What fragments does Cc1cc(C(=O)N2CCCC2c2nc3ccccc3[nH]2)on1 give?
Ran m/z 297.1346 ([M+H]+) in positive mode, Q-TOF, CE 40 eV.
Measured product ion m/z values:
Ion at 110.0246, int. 14
Ion at 119.0614, int. 5
Ion at 132.0689, int. 4
Ion at 156.0691, int. 38
Ion at 158.0846, int. 6
Ion at 169.0767, int. 7
Ion at 171.0925, int. 100
Ion at 179.0826, int. 4
CCS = 171.8
